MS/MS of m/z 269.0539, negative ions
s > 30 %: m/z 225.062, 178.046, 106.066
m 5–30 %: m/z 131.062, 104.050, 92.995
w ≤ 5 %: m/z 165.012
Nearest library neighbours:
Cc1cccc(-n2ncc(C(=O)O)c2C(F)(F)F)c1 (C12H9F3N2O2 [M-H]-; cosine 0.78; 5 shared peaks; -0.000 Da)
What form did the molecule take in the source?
[M-H]-
Which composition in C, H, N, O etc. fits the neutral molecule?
C12H9F3N2O2
Structure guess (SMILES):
C(F)(F)(F)c1c(C(=O)O)cnn1-c1ccc(C)cc1
Which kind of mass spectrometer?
Bruker timsTOF Pro 2
CE:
40 eV
Collision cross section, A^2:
240.1
